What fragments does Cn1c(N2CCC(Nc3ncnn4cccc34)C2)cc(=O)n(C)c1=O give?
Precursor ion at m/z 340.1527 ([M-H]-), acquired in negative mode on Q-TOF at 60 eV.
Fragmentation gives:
- Tall (> 30 %): 91.031
- Medium (5–30 %): 132.057	133.051
- Short (≤ 5 %): 97.041	131.035	146.071	163.038
